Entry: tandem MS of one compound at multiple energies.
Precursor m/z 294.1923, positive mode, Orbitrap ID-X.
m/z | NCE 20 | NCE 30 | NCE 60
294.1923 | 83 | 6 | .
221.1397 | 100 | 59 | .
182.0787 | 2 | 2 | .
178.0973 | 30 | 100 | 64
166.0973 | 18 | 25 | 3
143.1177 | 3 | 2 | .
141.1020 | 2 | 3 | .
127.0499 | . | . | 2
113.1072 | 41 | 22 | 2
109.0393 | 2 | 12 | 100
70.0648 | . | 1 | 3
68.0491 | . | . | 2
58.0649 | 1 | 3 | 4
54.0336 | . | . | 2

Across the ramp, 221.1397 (C11H17N4O+) is the base peak at the low end and 109.0393 (C5H5N2O+) at the high end.
1. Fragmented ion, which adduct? [M+H]+
2. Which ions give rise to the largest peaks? 221.1397 C11H17N4O+, 178.0973 C9H12N3O+, 166.0973 C8H12N3O+, 113.1072 C6H13N2+, 109.0393 C5H5N2O+
3. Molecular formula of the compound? C14H23N5O2
4. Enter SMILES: CCNC(=O)CN1CCCN(C(=O)c2ccnn2C)CC1
